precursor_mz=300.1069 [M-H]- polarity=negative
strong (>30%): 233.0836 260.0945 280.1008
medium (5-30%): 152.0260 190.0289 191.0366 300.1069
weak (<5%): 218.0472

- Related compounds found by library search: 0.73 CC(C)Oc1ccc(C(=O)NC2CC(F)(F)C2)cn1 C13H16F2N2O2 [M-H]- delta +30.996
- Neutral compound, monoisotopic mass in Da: 301.1150
- Formulas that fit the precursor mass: C12H22F3NS2 (-1.3 ppm), C12H14F3N5O (-2.9 ppm), C9H23N3O4S2 (+3.9 ppm); 16 CHNOPSFCl formulas within 5 ppm
- What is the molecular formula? C12H14F3N5O
- Fragmentation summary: 280.1008 C12H12F2N5O-; 260.0945 C12H11FN5O-; 152.0260 C6H3FN3O-
- SMILES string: Cc1[nH]nc(C(F)(F)F)c1C(=O)Nc1cnn(C(C)C)c1
- Instrument: Orbitrap ID-X
- Energy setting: NCE 30
